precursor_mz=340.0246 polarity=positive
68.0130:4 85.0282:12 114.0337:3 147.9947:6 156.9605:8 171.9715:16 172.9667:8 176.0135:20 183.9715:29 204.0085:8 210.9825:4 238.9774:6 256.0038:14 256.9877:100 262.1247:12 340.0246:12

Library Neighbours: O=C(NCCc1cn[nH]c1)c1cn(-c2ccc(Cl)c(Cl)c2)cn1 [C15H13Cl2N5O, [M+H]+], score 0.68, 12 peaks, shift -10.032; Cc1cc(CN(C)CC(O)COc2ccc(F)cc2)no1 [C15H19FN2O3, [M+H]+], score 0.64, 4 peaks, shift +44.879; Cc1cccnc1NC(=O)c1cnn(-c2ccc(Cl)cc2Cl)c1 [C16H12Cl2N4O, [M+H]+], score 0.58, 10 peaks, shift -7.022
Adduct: [M+H]+
Formula: C14H11Cl2N3O3
Smiles: O=C(NC1COC(=O)C1)c1cn(-c2ccc(Cl)c(Cl)c2)cn1
Instrument: Orbitrap ID-X, MSn scans merged into one pseudo-MS2
Collision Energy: stepped or merged NCE 20/30/40/60
